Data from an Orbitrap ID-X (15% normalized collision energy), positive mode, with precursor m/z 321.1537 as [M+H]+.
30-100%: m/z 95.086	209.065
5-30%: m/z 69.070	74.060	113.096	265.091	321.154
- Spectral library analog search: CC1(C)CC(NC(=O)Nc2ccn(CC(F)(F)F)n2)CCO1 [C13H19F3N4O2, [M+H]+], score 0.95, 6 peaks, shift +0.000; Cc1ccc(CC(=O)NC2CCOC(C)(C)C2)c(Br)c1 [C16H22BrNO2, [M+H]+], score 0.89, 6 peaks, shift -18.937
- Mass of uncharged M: 320.1460
- Which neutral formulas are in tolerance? C14H23F2N2O2P (-0.3 ppm), C15H23ClF2N2O (-0.9 ppm), C13H19F3N4O2 (+1.3 ppm), C11H24F3N2O3P (-3.9 ppm), C8H20ClF3N8 (+4.0 ppm); 18 CHNOPSFCl formulas within 5 ppm
- Anyone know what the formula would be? C13H19F3N4O2
- Main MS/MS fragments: 209.065 C6H8F3N4O+; 113.096 C7H13O+; 95.086 C7H11+
- What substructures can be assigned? urea; pyrazole; trifluoromethyl
- Canonical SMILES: CC1(C)CC(NC(=O)Nc2cnn(CC(F)(F)F)c2)CCO1
